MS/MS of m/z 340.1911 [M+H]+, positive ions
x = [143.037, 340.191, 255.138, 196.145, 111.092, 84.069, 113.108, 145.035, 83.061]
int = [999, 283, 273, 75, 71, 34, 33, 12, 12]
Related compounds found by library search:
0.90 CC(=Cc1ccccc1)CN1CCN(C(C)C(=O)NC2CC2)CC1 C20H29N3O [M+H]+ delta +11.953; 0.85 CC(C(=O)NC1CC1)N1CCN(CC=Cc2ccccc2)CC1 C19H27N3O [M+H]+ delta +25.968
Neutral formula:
C16H26ClN5O
Formula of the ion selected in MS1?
C16H27ClN5O+
What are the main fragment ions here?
255.138 C12H20ClN4+, 196.145 C10H18N3O+, 143.037 C6H8ClN2+
Tentative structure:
Cc1nn(C)c(CN2CCN(C(C)C(=O)NC3CC3)CC2)c1Cl
Instrument:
Bruker timsTOF Pro 2
CE:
20/40/60 eV combined
